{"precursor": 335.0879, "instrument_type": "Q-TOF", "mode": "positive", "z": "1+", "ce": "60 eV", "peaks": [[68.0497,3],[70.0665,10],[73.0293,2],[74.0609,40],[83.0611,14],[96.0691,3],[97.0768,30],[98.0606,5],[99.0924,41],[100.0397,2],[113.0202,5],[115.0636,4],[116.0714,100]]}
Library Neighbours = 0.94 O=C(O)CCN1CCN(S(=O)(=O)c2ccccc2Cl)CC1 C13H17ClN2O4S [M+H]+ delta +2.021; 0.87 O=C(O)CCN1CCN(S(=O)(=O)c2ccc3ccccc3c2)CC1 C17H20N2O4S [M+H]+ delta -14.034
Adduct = [M+H]+
Formula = C13H16F2N2O4S
Precursor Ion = C13H17F2N2O4S+
Fragments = 116.0714 C5H10NO2+, 99.0924 C5H11N2+, 97.0768 C5H9N2+, 83.0611 C4H7N2+, 74.0609 C3H8NO+
Groups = carboxylic acid, tertiary amine, sulfonamide, benzene ring, piperazine, aryl fluoride
Smiles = O=C(O)CCN1CCN(S(=O)(=O)c2cc(F)ccc2F)CC1
Name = 3-[4-(2,5-difluorobenzenesulfonyl)piperazin-1-yl]propanoic acid
